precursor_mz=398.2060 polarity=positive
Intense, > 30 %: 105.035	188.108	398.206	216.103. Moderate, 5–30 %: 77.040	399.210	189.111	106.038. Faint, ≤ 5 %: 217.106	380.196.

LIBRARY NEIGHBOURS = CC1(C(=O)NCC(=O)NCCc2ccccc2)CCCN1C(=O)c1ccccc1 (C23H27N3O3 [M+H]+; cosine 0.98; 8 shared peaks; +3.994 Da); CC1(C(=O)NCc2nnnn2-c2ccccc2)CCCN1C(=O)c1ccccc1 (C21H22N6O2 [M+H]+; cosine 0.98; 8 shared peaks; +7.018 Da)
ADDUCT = [M+H]+
FORMULA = C20H26F3N3O2
SMILES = CC1(C(=O)NCC2CCN(CC(F)(F)F)C2)CCCN1C(=O)c1ccccc1
INSTRUMENT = Bruker timsTOF Pro 2
COLLISION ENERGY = 20/40/60 eV combined
CCS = 182.9
